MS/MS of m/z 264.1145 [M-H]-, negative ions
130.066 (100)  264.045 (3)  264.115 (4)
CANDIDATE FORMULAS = C8H17ClFN7 (-0.1 ppm), C16H15N3O (+1.0 ppm), C8H16F5N3O (+1.6 ppm), C13H16FN3O2 (-3.3 ppm); 5 CHNOPSFCl formulas within 5 ppm
FORMULA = C16H15N3O
FRAGMENTS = 130.066 C9H8N-
GROUPS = amide; nitrile; benzene ring; pyridine
SMILES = Cc1ccncc1NC(=O)C(C)c1cccc(C#N)c1
INSTRUMENT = Orbitrap ID-X
COLLISION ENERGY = NCE 20
